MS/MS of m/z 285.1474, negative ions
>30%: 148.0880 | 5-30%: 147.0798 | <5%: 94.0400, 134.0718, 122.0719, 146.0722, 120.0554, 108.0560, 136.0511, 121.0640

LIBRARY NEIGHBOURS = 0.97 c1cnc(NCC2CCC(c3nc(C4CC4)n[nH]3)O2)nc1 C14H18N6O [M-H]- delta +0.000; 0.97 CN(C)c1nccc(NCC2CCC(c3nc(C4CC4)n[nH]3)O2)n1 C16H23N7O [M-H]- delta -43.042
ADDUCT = [M-H]-
CANDIDATE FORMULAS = C14H18N6O (+1.6 ppm), C14H26N2S2 (+3.3 ppm), C12H23N4O2P (-4.1 ppm); 19 CHNOPSFCl formulas within 10 ppm
FORMULA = C14H18N6O
PRECURSOR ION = C14H17N6O-
FRAGMENTS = 148.0880 C8H10N3-; 94.0400 C4H4N3-
RDBE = 9
SMILES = n1ccnc(NCC2CCC(c3nc(C4CC4)n[nH]3)O2)c1
INSTRUMENT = Bruker timsTOF Pro 2
COLLISION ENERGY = 40 eV
CCS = 180.6
